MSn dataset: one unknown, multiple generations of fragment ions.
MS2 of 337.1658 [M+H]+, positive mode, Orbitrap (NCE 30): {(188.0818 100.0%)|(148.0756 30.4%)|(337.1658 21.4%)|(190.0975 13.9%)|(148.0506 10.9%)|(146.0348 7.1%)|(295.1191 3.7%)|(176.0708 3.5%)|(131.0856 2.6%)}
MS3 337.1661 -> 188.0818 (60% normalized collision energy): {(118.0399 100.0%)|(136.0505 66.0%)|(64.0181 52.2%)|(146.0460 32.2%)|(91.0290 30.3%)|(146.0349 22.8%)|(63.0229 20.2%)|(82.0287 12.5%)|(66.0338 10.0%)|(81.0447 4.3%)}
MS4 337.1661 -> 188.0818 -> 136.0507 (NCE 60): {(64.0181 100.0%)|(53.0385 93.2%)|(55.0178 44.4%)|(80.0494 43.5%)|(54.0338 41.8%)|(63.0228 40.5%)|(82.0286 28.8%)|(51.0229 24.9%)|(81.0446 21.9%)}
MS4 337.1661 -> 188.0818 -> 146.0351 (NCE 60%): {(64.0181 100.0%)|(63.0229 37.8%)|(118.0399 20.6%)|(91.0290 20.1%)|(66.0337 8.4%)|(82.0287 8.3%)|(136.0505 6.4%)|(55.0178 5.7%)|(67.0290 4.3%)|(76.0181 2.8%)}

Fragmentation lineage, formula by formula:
C19H21N4O2+ -(C9H11NO)-> C10H10N3O+ -(C4H4)-> C6H6N3O+
C19H21N4O2+ -(C9H11NO)-> C10H10N3O+ -(C3H6)-> C7H4N3O+
{"formula": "C19H20N4O2", "smiles": "c12cnn(C(C)C)c1ncc(C(=O)N1CCc3ccc(O)cc3C1)c2"}
